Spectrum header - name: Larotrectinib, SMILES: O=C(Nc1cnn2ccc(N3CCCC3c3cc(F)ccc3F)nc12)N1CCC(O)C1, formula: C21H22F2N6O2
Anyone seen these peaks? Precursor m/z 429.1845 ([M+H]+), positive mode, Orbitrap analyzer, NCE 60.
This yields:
- moderate, 5-30%: 114.055, 127.035, 160.062, 188.057, 314.121
- major, above 30% of base peak: 70.065, 88.076, 167.067
